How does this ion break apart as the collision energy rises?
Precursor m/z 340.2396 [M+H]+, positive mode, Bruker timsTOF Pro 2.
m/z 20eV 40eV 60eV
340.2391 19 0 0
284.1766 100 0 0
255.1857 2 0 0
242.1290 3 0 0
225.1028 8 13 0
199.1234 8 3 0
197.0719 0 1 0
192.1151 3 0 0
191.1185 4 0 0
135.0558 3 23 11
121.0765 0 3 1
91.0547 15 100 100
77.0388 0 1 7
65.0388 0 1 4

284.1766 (C17H22N3O+) rules the low-energy spectrum, and 91.0547 (C7H7+) rules the high-energy one.
Fragment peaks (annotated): 284.1766 C17H22N3O+, 225.1028 C14H13N2O+, 135.0558 C7H7N2O+, 91.0547 C7H7+. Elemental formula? C21H29N3O. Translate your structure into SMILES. CC(C)N(Cc1ccccc1)C(=O)c1cc(C2CC2)n(C(C)(C)C)n1.
